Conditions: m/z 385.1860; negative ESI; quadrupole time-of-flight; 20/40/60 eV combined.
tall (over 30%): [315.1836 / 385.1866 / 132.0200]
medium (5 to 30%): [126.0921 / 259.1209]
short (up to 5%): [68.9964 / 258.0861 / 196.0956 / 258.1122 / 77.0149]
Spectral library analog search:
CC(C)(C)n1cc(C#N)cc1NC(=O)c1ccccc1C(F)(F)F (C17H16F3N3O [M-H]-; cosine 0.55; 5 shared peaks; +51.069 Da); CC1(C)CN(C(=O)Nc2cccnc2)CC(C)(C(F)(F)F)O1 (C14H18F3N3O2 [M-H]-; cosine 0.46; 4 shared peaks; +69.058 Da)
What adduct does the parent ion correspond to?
[M-H]-
Formulas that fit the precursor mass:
C14H31ClN4O6 (+0.2 ppm), C18H25F3N4O2 (+0.8 ppm), C23H28ClFN2 (+2.0 ppm), C16H30N6OS2 (+2.7 ppm), C12H30N6O6S (-3.8 ppm); 76 CHNOPSFCl formulas within 10 ppm
Neutral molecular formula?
C18H25F3N4O2
Ring/double-bond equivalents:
7
Please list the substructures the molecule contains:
alcohol; nitrile; urea; piperidine; trifluoromethyl
Deduced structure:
O=C(Nc1cc(C#N)cn1C(C)(C)C)N1CCC(C(C)(O)C(F)(F)F)CC1
